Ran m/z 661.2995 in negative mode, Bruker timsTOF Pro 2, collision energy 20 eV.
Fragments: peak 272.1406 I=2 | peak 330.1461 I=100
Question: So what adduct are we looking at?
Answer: [2M-H]-
Question: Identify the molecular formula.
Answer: C17H21N3O4
Question: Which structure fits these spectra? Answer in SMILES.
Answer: c1cn(CCC(C)C)nc1NC(=O)c1cccc(OCC(=O)O)c1
